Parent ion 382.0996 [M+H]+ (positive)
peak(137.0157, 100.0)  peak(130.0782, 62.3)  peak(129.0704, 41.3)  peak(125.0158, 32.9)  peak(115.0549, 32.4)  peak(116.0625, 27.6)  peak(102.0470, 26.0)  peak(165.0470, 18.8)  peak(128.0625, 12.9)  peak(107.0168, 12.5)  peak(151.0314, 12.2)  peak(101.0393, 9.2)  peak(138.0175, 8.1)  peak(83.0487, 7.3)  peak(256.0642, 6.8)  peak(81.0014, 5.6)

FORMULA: C17H20ClN3O3S
FRAGMENTS: 137.0157 C8H6Cl+, 130.0782 C10H10+, 129.0704 C10H9+
RDBE: 9
SMILES: CS(=O)(=O)CCn1ccc(NC(=O)C2(c3cccc(Cl)c3)CCC2)n1
INSTRUMENT: Bruker timsTOF Pro 2
COLLISION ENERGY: 60 eV
CCS: 192.2
